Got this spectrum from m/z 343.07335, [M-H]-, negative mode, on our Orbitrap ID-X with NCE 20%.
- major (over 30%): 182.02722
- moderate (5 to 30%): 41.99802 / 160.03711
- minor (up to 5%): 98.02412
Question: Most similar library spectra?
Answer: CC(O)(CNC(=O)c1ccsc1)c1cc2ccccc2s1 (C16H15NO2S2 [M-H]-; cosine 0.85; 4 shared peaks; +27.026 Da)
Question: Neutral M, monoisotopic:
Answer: 344.0806
Question: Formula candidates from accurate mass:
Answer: C15H15F3N2O2S (0.0 ppm), C13H17F4O4P (+1.7 ppm), C10H13FN8O3S (-2.6 ppm); 57 CHNOPSFCl formulas within 5 ppm
Question: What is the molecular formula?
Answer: C15H15F3N2O2S
Question: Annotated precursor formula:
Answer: C15H14F3N2O2S-
Question: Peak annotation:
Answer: 182.02722 C8H8NO2S-, 98.02412 C4H4NO2-, 41.99802 CNO-
Question: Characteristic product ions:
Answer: 41.99802 = cyanate
Question: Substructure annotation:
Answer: alcohol; urea; benzene ring; thiophene; trifluoromethyl
Question: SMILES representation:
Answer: CC(O)(CNC(=O)Nc1cccc(C(F)(F)F)c1)c1cccs1
